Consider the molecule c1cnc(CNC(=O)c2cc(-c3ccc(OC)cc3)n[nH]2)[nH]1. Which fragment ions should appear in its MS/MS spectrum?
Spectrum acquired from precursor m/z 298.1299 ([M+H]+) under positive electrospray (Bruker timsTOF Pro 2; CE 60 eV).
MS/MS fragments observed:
201.067, 14%;
186.043, 3%;
173.071, 5%;
158.048, 3%;
146.060, 100%;
119.049, 4%;
117.058, 5%;
116.050, 6%;
103.042, 9%;
102.047, 4%;
91.055, 16%;
81.045, 22%
CCS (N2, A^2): 177.2
